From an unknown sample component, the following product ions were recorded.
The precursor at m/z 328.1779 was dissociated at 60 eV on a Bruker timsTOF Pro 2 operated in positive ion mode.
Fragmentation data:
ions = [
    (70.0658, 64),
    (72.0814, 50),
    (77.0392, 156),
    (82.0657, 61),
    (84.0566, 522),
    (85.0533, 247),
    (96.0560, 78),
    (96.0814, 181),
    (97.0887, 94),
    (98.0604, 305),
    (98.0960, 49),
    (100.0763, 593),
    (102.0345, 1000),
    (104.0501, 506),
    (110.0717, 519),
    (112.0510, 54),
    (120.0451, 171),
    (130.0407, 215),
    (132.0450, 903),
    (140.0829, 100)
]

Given [M+H]+, one obtains M = 328.1779 - 1.0073 = 327.1706 Da.
Within 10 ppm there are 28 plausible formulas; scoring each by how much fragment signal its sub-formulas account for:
C14H22FN5O3 -0.1 ppm, 81%
C15H26N3O3P -1.7 ppm, 81%
C17H21N5O2 +3.4 ppm, 84%
C14H25N5O2S -6.9 ppm, 81%
The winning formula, C17H21N5O2, shows a +3.4 ppm deviation and RDBE 10.
Formulas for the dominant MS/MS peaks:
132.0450 C8H6NO+, loss of C9H16N4O
110.0717 C5H8N3+, loss of C12H14N2O2
104.0501 C7H6N+, loss of C10H16N4O2
102.0345 C7H4N+, loss of C10H18N4O2
100.0763 C5H10NO+, loss of C12H12N4O; methylene-morpholinium
98.0604 C5H8NO+, loss of C12H14N4O
84.0566 C3H6N3+, loss of C14H16N2O2
Substructure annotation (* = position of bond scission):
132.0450 *COc1cccc(C#N)c1
110.0717 *CC(*)c1nncn1C
104.0501 *c1cccc(C#N)c1
102.0345 *c1cccc(C#N)c1
Compound: 3-{3-[2-(4-methyl-4H-1,2,4-triazol-3-yl)morpholin-4-yl]propoxy}benzonitrile. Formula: C17H21N5O2. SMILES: c1ccc(OCCCN2CCOC(c3nncn3C)C2)cc1C#N.
A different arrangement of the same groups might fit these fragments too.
